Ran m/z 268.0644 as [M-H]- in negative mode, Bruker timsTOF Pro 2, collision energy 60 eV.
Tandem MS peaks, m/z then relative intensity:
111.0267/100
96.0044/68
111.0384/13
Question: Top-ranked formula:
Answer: C12H15NO4S
Question: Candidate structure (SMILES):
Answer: CCc1ccc(C(=O)N2CCOC(C(=O)O)C2)s1
